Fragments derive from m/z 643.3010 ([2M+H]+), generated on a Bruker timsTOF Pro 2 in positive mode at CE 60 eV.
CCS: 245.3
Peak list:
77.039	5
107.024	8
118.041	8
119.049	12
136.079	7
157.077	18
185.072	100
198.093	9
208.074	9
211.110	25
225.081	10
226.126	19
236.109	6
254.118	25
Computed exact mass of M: 321.1477. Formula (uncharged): C19H19N3O2. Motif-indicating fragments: 77.039 = phenyl. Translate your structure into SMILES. CCOc1ccccc1NC(=O)c1ccc(Cn2cccn2)cc1.
